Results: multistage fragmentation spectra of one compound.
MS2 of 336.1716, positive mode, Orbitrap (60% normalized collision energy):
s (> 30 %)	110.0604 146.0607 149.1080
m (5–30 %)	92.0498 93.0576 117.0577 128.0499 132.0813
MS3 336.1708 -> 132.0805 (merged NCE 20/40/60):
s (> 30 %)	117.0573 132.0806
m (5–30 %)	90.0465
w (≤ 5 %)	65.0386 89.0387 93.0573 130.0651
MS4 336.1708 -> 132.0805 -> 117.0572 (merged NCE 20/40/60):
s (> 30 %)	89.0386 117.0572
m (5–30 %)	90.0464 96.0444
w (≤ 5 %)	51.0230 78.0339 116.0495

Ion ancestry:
C20H22N3O2+ -(C11H12N2O2)-> C9H10N+ -(CH3)-> C8H7N+
- Which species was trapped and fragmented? [M+H]+
- Elemental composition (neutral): C20H21N3O2
- Top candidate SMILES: O=C1CC(CC(=O)N(Cc2ccccn2)C2CC2)c2ccccc2N1
